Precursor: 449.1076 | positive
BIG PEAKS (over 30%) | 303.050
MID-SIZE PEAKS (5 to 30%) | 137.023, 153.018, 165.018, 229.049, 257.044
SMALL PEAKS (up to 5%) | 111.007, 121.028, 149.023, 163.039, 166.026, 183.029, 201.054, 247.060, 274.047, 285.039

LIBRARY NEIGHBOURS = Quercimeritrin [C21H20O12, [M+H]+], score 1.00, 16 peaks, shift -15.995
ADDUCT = [M+H]+
FORMULA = C21H20O11
NP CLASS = Shikimates and Phenylpropanoids > Flavonoids
GROUPS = phenol; alcohol; glycoside; benzene ring
SMILES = CC1OC(Oc2cc(O)c3c(=O)c(O)c(-c4ccc(O)c(O)c4)oc3c2)C(O)C(O)C1O
NAME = Vincetoxicoside B
REPORTED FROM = Hypericum japonicum, Arabidopsis thaliana
INSTRUMENT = Orbitrap ID-X
COLLISION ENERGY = NCE 60%
